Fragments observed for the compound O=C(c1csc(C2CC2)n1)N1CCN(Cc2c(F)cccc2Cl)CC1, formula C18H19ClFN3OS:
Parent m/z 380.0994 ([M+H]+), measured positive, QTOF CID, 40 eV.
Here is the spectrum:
124.022  7% "C6H6NS+"
143.006  100% "C7H5ClF+"
151.033  12% "C7H7N2S+"
152.017  74% "C7H6NOS+"
186.048  3% "C9H10ClFN+"
195.059  28% "C9H11N2OS+"
221.075  29% "C11H13N2OS+"
294.015  4%
337.058  17% "C16H15ClFN2OS+"
